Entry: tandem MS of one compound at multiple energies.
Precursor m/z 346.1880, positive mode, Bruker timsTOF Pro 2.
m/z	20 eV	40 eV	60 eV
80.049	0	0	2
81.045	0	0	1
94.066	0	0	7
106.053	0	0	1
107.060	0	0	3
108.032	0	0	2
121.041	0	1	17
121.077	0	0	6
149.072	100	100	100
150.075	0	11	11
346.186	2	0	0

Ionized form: [M+H]+. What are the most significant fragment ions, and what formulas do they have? 149.072 C8H9N2O+; 121.041 C6H5N2O+. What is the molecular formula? C17H23N5O3. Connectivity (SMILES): CC(C)c1nnc(C2COCCN2C(=O)c2cnn3c2CCCC3)o1.
